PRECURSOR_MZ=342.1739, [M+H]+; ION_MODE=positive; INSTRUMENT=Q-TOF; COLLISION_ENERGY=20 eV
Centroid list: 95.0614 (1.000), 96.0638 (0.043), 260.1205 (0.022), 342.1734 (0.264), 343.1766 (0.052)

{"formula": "C18H20FN5O", "smiles": "c1cc(C(=O)NCC2CC(F)CN2Cc2ccnn2C)ccc1C#N"}
